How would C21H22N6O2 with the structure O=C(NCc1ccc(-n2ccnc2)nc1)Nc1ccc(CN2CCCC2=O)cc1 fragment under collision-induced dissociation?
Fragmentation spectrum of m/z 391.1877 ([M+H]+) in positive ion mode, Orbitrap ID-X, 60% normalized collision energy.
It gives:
0-5%: 105.0332 [C7H5O+] / 131.0601 [C8H7N2+] / 149.0232 / 158.0711 [C9H8N3+] / 175.0979 [C9H11N4+]. 5-30%: 70.0649 [C4H8N+] / 98.0598 [C5H8NO+] / 159.0790 [C9H9N3+] / 201.0772 [C10H9N4O+]. 30-100%: 106.0649 [C7H8N+].
